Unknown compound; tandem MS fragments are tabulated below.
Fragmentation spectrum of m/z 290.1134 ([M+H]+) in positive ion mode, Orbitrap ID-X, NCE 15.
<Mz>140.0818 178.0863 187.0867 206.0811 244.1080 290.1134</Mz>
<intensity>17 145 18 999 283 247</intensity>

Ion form [M+H]+; neutral M computed as 290.1134 - 1.0073 = 289.1061.
Exam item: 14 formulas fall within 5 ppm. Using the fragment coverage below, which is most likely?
C14H15N3O4 -0.5 ppm, 100%
C8H16N7O3P +3.1 ppm, 81%
C7H21ClN5O3P -3.2 ppm, 78%
C14H15N3O4 is favoured by the fragmentation data (-0.5 ppm; RDBE 9).
Can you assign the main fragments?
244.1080 C13H14N3O2+, loss of formic acid (or H2O + CO) (CH2O2)
206.0811 C11H12NO3+, loss of C3H4N2O
178.0863 C10H12NO2+, loss of C4H4N2O2
Putative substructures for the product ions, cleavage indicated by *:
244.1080 *C1c2ccccc2OCCN1Cc1noc(C)n1
206.0811 *CN1CCOc2ccccc2C1C(=O)O
178.0863 *C(=O)C1c2ccccc2OCCN1*
Formula C14H15N3O4 - structure Cc1nc(CN2CCOc3ccccc3C2C(=O)O)no1.
